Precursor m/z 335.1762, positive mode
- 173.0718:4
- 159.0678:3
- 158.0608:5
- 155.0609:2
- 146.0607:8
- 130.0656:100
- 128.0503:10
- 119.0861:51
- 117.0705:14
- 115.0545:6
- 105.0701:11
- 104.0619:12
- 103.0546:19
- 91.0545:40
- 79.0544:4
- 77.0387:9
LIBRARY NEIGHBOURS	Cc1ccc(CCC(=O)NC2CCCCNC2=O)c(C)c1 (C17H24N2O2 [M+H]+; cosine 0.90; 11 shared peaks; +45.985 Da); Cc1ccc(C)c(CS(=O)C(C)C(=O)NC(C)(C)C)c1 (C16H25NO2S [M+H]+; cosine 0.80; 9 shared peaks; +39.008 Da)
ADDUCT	[M+H]+
FORMULA	C21H22N2O2
FRAGMENTS	130.0656 C9H8N+, 119.0861 C9H11+, 91.0545 C7H7+
RDBE	12
SMILES	CCc1ccc(CCC(=O)NCc2cc(=O)[nH]c3ccccc23)cc1
INSTRUMENT	Bruker timsTOF Pro 2
COLLISION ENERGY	60 eV
CCS	178.0
